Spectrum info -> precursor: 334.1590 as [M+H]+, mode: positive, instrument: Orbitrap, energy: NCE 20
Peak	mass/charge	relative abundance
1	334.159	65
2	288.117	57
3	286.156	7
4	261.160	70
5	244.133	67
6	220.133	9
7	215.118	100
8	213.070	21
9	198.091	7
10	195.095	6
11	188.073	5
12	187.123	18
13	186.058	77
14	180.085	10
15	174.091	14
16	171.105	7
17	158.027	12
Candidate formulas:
C12H26F2NO5P (+0.2 ppm), C17H23N3O2S (+1.9 ppm), C14H21F6NO (-3.0 ppm); 23 CHNOPSFCl formulas within 5 ppm
Deduce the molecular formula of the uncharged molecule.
C17H23N3O2S
Precursor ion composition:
C17H24N3O2S+
Annotate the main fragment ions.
288.117 C15H18N3OS+; 261.160 C15H21N2O2+; 244.133 C15H18NO2+; 215.118 C13H15N2O+; 186.058 C8H12NO2S+
Molecular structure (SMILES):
CCOC(=O)C1=C(C)NC(SC)=NC1c1ccc(N(C)C)cc1
Exam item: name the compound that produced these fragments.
ethyl 4-[4-(dimethylamino)phenyl]-6-methyl-2-(methylsulfanyl)-1,4-dihydropyrimidine-5-carboxylate
